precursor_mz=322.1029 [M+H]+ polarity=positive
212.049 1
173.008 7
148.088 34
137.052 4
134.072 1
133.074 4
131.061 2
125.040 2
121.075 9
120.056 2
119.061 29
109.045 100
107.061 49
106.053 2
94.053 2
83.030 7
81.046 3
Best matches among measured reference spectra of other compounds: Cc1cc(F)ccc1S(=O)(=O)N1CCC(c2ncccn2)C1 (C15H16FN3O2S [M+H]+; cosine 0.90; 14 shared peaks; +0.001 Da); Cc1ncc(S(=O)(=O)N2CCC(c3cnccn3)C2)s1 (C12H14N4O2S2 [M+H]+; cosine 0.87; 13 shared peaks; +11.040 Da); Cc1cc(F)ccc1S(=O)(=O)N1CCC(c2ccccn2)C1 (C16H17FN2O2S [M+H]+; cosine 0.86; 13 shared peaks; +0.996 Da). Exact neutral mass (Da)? 321.0947. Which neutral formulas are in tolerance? C11H19ClF3NO4 (+0.5 ppm), C16H20NO2PS (+1.2 ppm), C14H15N3O6 (-1.4 ppm), C15H16FN3O2S (+2.8 ppm), C14H21ClFNO2S (-2.9 ppm); 64 CHNOPSFCl formulas within 10 ppm. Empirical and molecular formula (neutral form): C15H16FN3O2S. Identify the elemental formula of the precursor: C15H17FN3O2S+. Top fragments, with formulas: 173.008 C7H6FO2S+; 121.075 C7H9N2+; 109.045 C7H6F+. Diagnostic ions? 109.045 = fluorobenzyl. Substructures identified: sulfonamide, benzene ring, pyrrolidine, aryl fluoride. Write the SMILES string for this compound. Cc1cc(F)ccc1S(=O)(=O)N1CCC(c2cnccn2)C1. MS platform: Bruker timsTOF Pro 2. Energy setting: 40 eV. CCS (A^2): 167.9.
